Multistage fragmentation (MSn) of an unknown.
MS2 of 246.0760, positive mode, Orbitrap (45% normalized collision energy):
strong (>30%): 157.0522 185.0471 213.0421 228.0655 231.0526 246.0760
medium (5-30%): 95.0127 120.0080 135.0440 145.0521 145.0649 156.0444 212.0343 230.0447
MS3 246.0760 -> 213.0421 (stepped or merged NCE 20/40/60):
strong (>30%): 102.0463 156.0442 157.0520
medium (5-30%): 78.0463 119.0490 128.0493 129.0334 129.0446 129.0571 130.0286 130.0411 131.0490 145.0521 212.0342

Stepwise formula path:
C13H12NO4+ -(CH5O)-> C12H7NO3+
- Fragmented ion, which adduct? [M+H]+
- Molecular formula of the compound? C13H11NO4
- Structure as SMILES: COc1ccccc1-c1ccc(C(=O)O)c(=O)[nH]1
- Name: 6-(2-methoxyphenyl)-2-oxo-1,2-dihydropyridine-3-carboxylic acid
